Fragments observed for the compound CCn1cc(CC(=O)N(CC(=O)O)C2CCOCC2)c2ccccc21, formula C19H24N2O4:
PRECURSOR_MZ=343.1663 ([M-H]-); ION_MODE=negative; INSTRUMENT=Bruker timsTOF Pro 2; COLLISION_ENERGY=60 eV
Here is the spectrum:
30-100%: 158.083 [C7H12NO3-] | 5-30%: 155.037 [C10H5NO-],128.050 [C9H6N-] | 0-5%: 142.066 [C10H8N-]
